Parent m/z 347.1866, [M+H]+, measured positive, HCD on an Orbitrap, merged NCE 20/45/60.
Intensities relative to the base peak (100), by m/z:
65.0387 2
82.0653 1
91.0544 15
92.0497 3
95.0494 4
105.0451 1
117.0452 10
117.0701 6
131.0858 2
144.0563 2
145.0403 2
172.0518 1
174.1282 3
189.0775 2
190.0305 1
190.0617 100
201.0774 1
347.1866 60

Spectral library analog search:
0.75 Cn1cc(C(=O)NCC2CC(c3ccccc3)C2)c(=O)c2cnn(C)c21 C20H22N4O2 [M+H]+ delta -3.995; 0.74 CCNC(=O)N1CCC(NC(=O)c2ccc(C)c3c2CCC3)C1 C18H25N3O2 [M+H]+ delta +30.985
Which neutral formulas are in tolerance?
C21H22N4O (-0.1 ppm), C17H27FO6 (+0.5 ppm), C21H30S2 (+1.2 ppm), C10H25ClF2N8O (-4.2 ppm), C18H28F2O2S (+4.4 ppm); 24 CHNOPSFCl formulas within 5 ppm
Top-ranked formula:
C21H22N4O
Note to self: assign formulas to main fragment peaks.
117.0701 C9H9+; 95.0494 C6H7O+; 91.0544 C7H7+
Groups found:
amide; benzene ring; piperidine
Which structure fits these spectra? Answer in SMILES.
O=C(c1ncn(-c2ccccc2)n1)N1CCC(Cc2ccccc2)CC1
